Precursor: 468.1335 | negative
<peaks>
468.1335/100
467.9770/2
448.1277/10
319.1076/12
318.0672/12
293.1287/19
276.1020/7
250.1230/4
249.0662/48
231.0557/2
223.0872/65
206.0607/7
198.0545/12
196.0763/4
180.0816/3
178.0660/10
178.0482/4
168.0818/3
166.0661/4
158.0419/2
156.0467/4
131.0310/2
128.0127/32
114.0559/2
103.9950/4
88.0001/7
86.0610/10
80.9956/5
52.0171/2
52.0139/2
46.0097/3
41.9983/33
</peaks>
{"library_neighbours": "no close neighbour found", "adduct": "[M-H]-", "formula": "C22H20F5N3O3", "precursor_ion": "C22H19F5N3O3-", "fragments": "198.0545 C7H8F4NO-; 128.0127 C3H2F4N-; 41.9983 CNO-", "rdbe": "12", "class": "Benzazepines / Dibenzazepines", "smiles": "c1cccc2c1-c1ccccc1C(NC(=O)C(C)(C)C(=O)NCC(F)(F)C(F)(F)F)C(=O)N2", "instrument": "Orbitrap ID-X, MSn scans merged into one pseudo-MS2", "collision_energy": "stepped or merged NCE 20/30/40/60"}
